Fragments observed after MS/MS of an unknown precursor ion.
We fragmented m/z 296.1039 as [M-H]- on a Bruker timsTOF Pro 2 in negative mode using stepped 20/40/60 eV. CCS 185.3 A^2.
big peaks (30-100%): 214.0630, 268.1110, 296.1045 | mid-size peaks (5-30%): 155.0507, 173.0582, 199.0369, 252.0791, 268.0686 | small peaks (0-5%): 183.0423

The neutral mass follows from [M-H]- as 296.1039 + 1.0073 = 297.1112 Da.
My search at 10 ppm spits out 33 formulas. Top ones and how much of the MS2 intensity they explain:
C16H15N3O3 -0.6 ppm, 95%
C8H19N5O5S +1.6 ppm, 84%
C11H16ClN7O +2.3 ppm, 84%
C9H15N9OS -2.9 ppm, 84%
C9H12FN9O2 +4.6 ppm, 89%
Record: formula C16H15N3O3; mass accuracy -0.6 ppm; RDBE 11; chosen by fragment support.
What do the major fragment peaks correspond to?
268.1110 C15H14N3O2-, loss of carbon monoxide (CO)
252.0791 C14H10N3O2-, loss of C2H4O
214.0630 C11H8N3O2-, loss of C5H6O
Annotated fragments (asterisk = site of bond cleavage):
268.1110 *c1ccccc1-c1cc(NC(=O)c2ccoc2C)[nH]n1
252.0791 *c1ccccc1-c1cc(NC(=O)c2ccoc2*)[nH]n1
214.0630 *C(=O)Nc1cc(-c2ccccc2OC)n[nH]1
The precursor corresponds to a C16H15N3O3 species with structure O=C(Nc1cc(-c2ccccc2OC)n[nH]1)c1ccoc1C.
